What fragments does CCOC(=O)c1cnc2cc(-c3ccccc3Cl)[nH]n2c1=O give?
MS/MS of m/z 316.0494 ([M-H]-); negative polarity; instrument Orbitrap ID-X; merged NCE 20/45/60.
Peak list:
{61.988=9 / 170.060=8 / 180.044=4 / 186.010=6 / 198.055=5 / 202.017=5 / 214.005=10 / 215.014=10 / 216.021=7 / 244.027=28 / 246.043=13 / 288.017=7 / 316.049=100}
